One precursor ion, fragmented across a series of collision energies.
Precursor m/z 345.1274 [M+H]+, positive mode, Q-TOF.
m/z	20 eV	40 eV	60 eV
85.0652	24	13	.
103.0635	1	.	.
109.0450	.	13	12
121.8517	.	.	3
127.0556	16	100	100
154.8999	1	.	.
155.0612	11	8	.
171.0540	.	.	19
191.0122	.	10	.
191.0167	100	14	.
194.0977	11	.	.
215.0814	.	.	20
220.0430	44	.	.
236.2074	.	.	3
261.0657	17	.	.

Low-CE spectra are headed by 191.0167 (C10H7O2S+); high-CE spectra are headed by 127.0556 (C10H7+).
1. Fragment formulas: 220.0430 C11H10NO2S+, 191.0167 C10H7O2S+, 127.0556 C10H7+, 85.0652 C5H9O+
2. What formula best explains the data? C18H20N2O3S
3. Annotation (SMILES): N#CCCN(C1CCOCC1)S(=O)(=O)c1ccc2ccccc2c1
4. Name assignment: N-(2-cyanoethyl)-N-(oxan-4-yl)naphthalene-2-sulfonamide
